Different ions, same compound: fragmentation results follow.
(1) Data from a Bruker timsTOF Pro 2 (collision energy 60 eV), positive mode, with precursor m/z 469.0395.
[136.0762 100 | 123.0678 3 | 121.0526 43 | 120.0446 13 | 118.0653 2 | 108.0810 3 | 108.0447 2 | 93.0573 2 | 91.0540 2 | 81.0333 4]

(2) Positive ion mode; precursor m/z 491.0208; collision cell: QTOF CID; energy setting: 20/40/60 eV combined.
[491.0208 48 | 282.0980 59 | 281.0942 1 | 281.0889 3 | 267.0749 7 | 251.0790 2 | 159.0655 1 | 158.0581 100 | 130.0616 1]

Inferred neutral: 468.0322 from 469.0395 as [M+H]+; 468.0316 from 491.0208 as [M+Na]+
- Give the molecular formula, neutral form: C20H18Cl2N2O5S
- Interpreted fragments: from the [M+H]+ precursor, 136.0762 C8H10NO+; 120.0446 C7H6NO+; 81.0333 C5H5O+
- Suggested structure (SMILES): COc1ccccc1N(CC(=O)NCc1ccco1)S(=O)(=O)c1cc(Cl)ccc1Cl
